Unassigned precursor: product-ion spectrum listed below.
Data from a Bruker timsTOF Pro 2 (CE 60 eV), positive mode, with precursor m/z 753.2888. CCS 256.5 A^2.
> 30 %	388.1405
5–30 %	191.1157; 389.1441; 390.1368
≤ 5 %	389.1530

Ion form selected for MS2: [2M+Na]+. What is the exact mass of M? 365.1506. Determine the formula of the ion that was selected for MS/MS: C36H48Cl2N6NaO6+. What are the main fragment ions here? 191.1157 C9H16N2NaO+. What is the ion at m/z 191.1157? C9H16N2NaO+. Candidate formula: C18H24ClN3O3. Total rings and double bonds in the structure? 8. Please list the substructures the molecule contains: amide; methoxy; urea; benzene ring; aryl chloride. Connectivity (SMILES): COc1ccc(Cl)cc1CNC(=O)N1CCCN(C(=O)C2CC2)CC1.
